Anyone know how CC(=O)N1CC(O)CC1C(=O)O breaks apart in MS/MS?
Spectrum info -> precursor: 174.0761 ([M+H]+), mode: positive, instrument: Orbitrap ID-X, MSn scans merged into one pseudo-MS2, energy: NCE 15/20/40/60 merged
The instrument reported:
**High (above 30% of base peak)** 68.0492 / 86.0598 / 128.0705 / 132.0653
**Mid (5-30%)** 43.0178 / 58.0650 / 156.0654 / 174.0761
